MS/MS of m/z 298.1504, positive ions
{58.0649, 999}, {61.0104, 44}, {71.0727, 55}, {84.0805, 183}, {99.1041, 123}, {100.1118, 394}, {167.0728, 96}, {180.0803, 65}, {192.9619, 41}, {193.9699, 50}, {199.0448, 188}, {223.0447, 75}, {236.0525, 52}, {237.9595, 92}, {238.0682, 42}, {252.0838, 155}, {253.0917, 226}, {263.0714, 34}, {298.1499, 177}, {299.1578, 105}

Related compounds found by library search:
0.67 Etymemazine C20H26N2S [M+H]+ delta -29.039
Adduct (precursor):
[M]+
What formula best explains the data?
C18H22N2S
Which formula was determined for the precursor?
C18H22N2S+
Which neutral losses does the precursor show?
C2H7N (dimethylamine or ethylamine) to 253.0917
Structure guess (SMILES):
CC(CN(C)C)CN1c2ccccc2Sc2ccccc21
Substance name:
trimeprazine
Instrument:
Orbitrap ID-X, MSn scans merged into one pseudo-MS2
CE:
stepped or merged NCE 15/20/40/60
